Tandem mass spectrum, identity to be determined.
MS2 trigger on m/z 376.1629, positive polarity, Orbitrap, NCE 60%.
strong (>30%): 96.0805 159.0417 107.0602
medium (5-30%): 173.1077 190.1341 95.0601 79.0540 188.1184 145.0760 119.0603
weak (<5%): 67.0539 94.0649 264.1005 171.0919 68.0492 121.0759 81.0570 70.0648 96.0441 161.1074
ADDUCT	[M+H]+
NEUTRAL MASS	375.1558
PRECURSOR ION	C20H21F3N3O+
FRAGMENTS	190.1341 C11H16N3+, 173.1077 C11H13N2+, 159.0417 C8H6F3+, 107.0602 C6H7N2+, 96.0805 C6H10N+
FORMULA	C20H20F3N3O
RDBE	11
GROUPS	amide, aniline nitrogen, benzene ring, pyridine, pyrrolidine, trifluoromethyl
SMILES	O=C(Cc1cccc(C(F)(F)F)c1)N1CCC2CN(c3ccccn3)CC21
